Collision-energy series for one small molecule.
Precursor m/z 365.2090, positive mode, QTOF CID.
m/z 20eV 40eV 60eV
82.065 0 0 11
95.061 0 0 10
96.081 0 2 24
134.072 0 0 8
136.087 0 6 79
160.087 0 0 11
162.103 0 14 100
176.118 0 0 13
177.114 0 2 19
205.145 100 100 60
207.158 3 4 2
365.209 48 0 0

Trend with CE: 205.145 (C11H17N4+) dominant early, 162.103 (C9H12N3+) dominant late.
Adduct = [M+H]+
Fragments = 205.145 C11H17N4+, 177.114 C9H13N4+, 176.118 C10H14N3+, 162.103 C9H12N3+, 160.087 C9H10N3+, 136.087 C7H10N3+, 96.081 C6H10N+, 82.065 C5H8N+
Formula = C20H24N6O
Smiles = c1ccc(-c2noc(CCN3CCCC(c4n[nH]c(C5CC5)n4)C3)n2)cc1
